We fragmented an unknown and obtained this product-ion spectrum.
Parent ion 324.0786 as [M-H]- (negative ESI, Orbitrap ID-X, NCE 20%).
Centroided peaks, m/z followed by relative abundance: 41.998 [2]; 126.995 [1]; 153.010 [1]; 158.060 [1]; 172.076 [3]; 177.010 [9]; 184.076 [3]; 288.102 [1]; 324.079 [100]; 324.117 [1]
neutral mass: 325.0870
formula: C19H16ClNO2
smiles: c1cc(Cl)cc2c1OC=CC(C(=O)Nc1c(C)cccc1C)=C2
